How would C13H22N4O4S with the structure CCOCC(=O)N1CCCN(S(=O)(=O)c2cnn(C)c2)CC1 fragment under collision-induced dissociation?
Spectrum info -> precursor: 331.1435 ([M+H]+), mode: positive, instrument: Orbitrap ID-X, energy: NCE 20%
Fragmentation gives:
{"mzs": [59.049, 112.099, 113.107, 140.094, 163.054, 221.096, 245.107, 257.107, 285.102, 303.112, 331.143],
 "intensities": [25, 71, 20, 35, 20, 93, 31, 721, 78, 56, 999],
 "annotation": ["C3H7O+", "C6H12N2+", "C6H13N2+", "C7H12N2O+", "C5H11N2O2S+", "C8H17N2O3S+", "C9H17N4O2S+", "C10H17N4O2S+", "C11H17N4O3S+", "C11H19N4O4S+", "C13H23N4O4S+"]}
